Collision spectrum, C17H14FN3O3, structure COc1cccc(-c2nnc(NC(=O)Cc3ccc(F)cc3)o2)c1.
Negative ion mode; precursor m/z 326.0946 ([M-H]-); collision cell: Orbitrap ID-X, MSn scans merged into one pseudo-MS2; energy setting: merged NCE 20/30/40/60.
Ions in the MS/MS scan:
40.007 <7>  41.014 <18>  41.998 <8>  68.002 <14>  92.027 <20>  109.046 <4>  117.022 <3>  132.033 <4>  135.025 <19>  147.056 <3>  160.028 <35>  175.051 <42>  177.047 <100>  190.061 <42>  326.093 <36>
